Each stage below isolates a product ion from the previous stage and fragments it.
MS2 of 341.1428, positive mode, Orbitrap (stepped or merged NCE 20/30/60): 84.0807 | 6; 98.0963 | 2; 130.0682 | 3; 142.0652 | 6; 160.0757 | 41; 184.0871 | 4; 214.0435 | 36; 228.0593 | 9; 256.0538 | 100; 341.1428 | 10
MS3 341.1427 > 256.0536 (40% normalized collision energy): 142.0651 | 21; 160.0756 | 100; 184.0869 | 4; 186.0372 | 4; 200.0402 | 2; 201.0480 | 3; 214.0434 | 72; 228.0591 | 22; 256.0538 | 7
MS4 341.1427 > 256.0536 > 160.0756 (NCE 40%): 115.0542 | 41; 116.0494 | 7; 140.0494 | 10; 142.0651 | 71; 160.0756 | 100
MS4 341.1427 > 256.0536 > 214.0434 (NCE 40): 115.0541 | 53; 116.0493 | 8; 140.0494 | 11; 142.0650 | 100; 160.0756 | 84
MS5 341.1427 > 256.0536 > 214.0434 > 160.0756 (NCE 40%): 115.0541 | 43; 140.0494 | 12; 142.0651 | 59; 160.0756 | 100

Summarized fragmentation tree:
C18H21N4OS+ -(C5H11N)-> C13H10N3OS+ -(C2H2O)-> C11H8N3S+
1. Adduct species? [M+H]+
2. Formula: C18H20N4OS
3. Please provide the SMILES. Cc1cc2nnc(SCC(=O)N3CCCCC3)n2c2ccccc12
